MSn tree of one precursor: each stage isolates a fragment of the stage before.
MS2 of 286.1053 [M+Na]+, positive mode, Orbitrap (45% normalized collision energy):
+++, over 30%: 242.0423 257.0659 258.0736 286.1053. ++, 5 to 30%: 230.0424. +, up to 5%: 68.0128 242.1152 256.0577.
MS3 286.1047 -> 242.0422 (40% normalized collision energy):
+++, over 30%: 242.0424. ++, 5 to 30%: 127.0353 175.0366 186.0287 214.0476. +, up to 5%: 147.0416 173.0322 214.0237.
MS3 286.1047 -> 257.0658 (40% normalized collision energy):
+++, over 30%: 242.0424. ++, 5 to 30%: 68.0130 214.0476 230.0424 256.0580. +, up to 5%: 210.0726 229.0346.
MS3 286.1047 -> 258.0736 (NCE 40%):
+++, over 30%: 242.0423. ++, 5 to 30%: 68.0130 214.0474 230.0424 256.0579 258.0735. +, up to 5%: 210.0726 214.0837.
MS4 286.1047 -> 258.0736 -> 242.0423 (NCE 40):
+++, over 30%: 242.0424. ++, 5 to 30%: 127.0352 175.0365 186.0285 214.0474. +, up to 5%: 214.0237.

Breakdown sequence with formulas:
C14H17NNaO4+ -(C3H8)-> C11H9NNaO4+
C14H17NNaO4+ -(C2H5)-> C12H12NNaO4+
C14H17NNaO4+ -(C2H4)-> C12H13NNaO4+ -(CH4)-> C11H9NNaO4+
Question: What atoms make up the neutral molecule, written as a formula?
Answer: C14H17NO4
Question: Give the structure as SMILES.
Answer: CC(C)(C)OC(=O)N1Cc2ccccc2C1C(=O)O
